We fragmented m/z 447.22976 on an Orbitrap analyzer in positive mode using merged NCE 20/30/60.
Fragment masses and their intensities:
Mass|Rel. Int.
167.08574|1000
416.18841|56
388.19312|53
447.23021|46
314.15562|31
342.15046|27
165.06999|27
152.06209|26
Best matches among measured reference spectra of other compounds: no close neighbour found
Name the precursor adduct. [M+H]+
Q: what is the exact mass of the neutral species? 446.2206
Formula: C27H30N2O4
Interpreted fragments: 416.18841 C26H26NO4+; 388.19312 C25H26NO3+; 314.15562 C22H20NO+; 167.08574 C13H11+
Identified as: Fumarate hydratase-IN-1
Report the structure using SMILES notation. CCOC(=O)C12CCCC=C1N(Cc1ccc(-c3ccccc3)cc1)C(=O)C2CC(=O)NC
